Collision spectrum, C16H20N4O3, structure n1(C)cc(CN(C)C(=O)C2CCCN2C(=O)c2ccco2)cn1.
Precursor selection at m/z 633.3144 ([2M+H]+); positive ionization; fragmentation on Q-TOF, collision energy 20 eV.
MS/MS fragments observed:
317.162 = 100 C16H21N4O3+
192.066 = 35 C10H10NO3+
95.060 = 33 C5H7N2+
193.074 = 3
194.074 = 3
155.085 = 3
